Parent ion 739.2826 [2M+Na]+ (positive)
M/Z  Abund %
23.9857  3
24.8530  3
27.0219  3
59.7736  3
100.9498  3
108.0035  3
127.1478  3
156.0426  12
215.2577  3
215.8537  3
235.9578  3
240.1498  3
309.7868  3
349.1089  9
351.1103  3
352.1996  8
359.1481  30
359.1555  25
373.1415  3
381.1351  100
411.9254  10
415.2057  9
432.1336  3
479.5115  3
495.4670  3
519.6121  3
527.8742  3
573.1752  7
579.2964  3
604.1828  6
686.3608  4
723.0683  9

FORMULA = C18H22N4O2S
PRECURSOR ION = C36H44N8NaO4S2+
FRAGMENTS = 27.0219 C2H3+
SMILES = Cc1nn(Cc2ccccc2C#N)c(C)c1S(=O)(=O)N1CCCCC1
INSTRUMENT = Bruker timsTOF Pro 2
COLLISION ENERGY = 20/40/60 eV combined
CCS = 245.9
